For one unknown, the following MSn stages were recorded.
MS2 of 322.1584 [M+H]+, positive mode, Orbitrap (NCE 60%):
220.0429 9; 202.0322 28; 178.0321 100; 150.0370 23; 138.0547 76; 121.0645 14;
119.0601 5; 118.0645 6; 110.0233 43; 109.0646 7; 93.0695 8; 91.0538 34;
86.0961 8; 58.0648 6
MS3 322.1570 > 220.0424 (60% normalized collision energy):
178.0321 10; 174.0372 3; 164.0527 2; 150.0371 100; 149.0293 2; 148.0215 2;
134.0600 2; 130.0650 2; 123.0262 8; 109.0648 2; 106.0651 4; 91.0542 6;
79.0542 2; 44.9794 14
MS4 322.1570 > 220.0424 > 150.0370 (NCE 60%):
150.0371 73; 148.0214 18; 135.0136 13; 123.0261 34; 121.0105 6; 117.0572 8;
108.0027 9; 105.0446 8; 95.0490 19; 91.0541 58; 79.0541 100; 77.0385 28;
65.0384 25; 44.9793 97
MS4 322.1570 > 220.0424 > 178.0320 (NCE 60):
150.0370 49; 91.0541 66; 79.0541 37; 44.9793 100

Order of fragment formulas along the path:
C16H24N3O2S+ -(C5H14N2)-> C11H10NO2S+ -(C3H2O2)-> C8H8NS+
C16H24N3O2S+ -(C5H14N2)-> C11H10NO2S+ -(C2H2O)-> C9H8NOS+
1. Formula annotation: C16H23N3O2S
2. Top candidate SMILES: Cc1ccc2c(c1)NC(=O)C(CC(=O)NCCCN(C)C)S2
